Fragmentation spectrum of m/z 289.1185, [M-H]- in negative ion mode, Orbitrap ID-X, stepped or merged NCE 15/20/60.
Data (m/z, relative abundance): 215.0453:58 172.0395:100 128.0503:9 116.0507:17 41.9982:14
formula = C15H18N2O4
groups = carboxylic acid; nitrile; carbamate; benzene ring
smiles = CC(C)(C)OC(=O)NC(Cc1ccccc1C#N)C(=O)O
